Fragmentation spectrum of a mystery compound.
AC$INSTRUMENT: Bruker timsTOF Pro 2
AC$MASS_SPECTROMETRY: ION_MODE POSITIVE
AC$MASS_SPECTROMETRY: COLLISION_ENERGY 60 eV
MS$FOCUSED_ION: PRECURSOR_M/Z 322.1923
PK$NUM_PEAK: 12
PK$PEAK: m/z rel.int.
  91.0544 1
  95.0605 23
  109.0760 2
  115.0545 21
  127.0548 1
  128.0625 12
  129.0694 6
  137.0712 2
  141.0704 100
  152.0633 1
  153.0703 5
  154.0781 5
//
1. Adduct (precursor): [M+H]+
2. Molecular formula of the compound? C20H23N3O
3. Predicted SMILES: C(Cc1cnn(C)c1)C(=O)NC(C)Cc1ccc2ccccc2c1
